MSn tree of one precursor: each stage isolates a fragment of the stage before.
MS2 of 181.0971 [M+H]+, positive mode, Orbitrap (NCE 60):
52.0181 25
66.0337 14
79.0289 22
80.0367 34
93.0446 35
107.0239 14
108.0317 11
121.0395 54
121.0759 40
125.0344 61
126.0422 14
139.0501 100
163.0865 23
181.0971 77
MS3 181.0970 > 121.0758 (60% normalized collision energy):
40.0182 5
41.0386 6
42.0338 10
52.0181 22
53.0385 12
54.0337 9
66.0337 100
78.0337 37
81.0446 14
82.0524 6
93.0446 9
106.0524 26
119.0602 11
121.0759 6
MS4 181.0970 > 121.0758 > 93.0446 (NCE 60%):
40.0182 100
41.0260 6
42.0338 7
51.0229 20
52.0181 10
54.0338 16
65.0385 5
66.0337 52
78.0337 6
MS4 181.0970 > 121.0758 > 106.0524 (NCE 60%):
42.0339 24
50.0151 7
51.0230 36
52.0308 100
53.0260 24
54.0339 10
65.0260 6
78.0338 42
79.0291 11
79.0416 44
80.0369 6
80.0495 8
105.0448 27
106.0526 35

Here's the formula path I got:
C9H13N2O2+ -(C2H4O2)-> C7H9N2+ -(C2H4)-> C5H5N2+
C9H13N2O2+ -(C2H4O2)-> C7H9N2+ -(CH3)-> C6H6N2+
{"formula": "C9H12N2O2", "smiles": "CC1CCc2nc(C(=O)O)cn2C1"}
